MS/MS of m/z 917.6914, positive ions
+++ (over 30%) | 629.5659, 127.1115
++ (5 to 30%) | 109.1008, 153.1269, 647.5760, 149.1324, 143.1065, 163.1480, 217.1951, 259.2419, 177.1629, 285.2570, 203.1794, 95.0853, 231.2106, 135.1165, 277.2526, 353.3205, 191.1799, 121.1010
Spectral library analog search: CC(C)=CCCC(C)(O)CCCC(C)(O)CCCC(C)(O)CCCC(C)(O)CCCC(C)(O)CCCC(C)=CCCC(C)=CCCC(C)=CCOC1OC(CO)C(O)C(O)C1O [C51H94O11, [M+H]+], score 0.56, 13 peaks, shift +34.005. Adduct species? [M+H]+. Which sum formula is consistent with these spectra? C51H96O13. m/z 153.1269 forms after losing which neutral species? C41H80O12. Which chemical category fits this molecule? Polyterpenoids. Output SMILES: CC(C)=CCCC(C)(O)CCCC(C)(O)CCCC(C)(O)CCCC(C)(O)CCCC(C)(O)CCCC(C)(O)C(O)CCC(C)=CCCC(C)=CCOC1OC(CO)C(O)C(O)C1O. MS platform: Orbitrap ID-X. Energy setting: NCE 15.
